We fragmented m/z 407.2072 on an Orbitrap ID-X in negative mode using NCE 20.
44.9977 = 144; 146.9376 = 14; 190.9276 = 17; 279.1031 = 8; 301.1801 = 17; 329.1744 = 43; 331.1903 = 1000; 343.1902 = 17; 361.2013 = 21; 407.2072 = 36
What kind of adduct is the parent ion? [M+HCOO]-. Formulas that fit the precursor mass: C15H23FN10 (-0.3 ppm), C21H30O5 (-0.9 ppm), C14H27FN6O4 (+3.4 ppm), C18H31FO6 (-4.1 ppm), C22H26N4O (-4.6 ppm); 17 CHNOPSFCl formulas within 5 ppm. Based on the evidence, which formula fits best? C21H30O5. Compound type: Hydroxysteroids. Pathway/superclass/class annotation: Terpenoids / Steroids. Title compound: hydrocortisone. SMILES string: CC12CCC(=O)C=C1CCC1C2C(O)CC2(C)C1CCC2(O)C(=O)CO.
